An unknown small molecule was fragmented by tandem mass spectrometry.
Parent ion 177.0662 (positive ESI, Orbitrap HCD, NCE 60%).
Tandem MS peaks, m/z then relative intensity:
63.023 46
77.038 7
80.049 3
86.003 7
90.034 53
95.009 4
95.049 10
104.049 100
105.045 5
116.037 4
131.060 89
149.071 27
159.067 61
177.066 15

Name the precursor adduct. [M+H]+. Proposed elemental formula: C9H8N2O2. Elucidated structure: Cc1nc2c(C(=O)O)cccc2[nH]1.
